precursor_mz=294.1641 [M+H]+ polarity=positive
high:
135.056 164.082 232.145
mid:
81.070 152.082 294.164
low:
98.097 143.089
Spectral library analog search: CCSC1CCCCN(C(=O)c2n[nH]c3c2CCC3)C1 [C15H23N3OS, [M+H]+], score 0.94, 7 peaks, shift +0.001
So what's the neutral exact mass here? 293.1562
Possible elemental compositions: C12H24FN3O2S (-1.7 ppm), C15H23N3OS (+2.2 ppm), C20H20FN (-3.9 ppm), C17H21F2NO (-7.8 ppm); 18 CHNOPSFCl formulas within 10 ppm
Give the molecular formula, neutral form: C15H23N3OS
What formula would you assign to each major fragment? 232.145 C13H18N3O+, 164.082 C8H10N3O+, 152.082 C7H10N3O+, 135.056 C7H7N2O+, 81.070 C6H9+
Substructure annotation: amide, thioether, pyrazole
2D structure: CCSC1CCCCN(C(=O)c2cc(C3CC3)[nH]n2)C1
Which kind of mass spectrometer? Bruker timsTOF Pro 2
Which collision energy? 20 eV
CCS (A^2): 170.1
